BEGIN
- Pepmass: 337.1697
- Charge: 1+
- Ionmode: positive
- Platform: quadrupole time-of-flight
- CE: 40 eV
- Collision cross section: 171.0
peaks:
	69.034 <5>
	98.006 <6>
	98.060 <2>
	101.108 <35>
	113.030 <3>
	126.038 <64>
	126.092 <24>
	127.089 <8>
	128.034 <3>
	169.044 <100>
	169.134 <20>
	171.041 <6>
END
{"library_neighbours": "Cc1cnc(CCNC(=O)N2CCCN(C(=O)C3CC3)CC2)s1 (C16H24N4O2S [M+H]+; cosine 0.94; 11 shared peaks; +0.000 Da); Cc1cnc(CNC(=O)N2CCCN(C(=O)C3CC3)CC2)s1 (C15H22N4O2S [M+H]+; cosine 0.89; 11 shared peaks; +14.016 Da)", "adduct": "[M+H]+", "formula": "C16H24N4O2S", "fragments": "169.134 C9H17N2O+, 169.044 C7H9N2OS+, 126.092 C7H12NO+, 126.038 C6H8NS+, 101.108 C5H13N2+, 98.006 C4H4NS+, 69.034 C4H5O+", "smiles": "CC(CNC(=O)N1CCCN(C(=O)C2CC2)CC1)c1nccs1"}
